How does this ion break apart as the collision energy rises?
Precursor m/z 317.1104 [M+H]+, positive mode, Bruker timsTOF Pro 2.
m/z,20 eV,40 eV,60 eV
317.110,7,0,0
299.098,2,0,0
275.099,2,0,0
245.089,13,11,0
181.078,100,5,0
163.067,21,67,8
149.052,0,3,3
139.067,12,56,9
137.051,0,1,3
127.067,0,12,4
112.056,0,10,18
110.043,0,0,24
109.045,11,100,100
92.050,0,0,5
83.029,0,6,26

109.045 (C7H6F+) becomes the base peak at high energy, while 181.078 (C9H10FN2O+) holds that role at low energy.
fragments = 245.089 C14H11F2N2+, 181.078 C9H10FN2O+, 163.067 C9H8FN2+, 139.067 C7H8FN2+, 112.056 C6H7FN+, 109.045 C7H6F+
formula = C17H14F2N2O2
smiles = c1cc2c(cc1F)NC(=O)CCN2C(=O)Cc1cccc(F)c1
